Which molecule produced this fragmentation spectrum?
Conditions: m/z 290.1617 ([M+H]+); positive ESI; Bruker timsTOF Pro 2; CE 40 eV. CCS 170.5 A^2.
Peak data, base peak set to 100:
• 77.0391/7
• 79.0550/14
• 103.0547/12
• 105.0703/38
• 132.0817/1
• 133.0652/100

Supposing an [M+H]+ ion, M works out to 290.1617 - 1.0073 = 289.1544 Da.
Mass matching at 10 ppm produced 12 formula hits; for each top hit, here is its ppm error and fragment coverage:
C9H22F3N5S -1.3 ppm, 58%
C14H19N5O2 +1.9 ppm, 100%
C11H20FN5O3 -2.1 ppm, 35%
C11H23ClF3N3 +4.0 ppm, 58%
C9H20ClN9 +4.9 ppm, 92%
Chosen: C14H19N5O2. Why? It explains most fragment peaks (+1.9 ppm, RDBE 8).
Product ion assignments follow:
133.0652 C9H9O+, loss of C5H11N5O
105.0703 C8H9+, loss of C6H11N5O2
103.0547 C8H7+, loss of C6H13N5O2
79.0550 C6H7+, loss of C8H13N5O2
77.0391 C6H5+, loss of C8H15N5O2; phenyl
Fragments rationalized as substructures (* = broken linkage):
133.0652 *C(=O)c1ccc(CC)cc1
105.0703 *c1ccc(CC)cc1
103.0547 *c1ccc(CC)cc1
79.0550 *c1ccc(*)cc1
This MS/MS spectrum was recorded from CCc1ccc(C(=O)NC(C)(COC)c2nn[nH]n2)cc1, which has the formula C14H19N5O2.
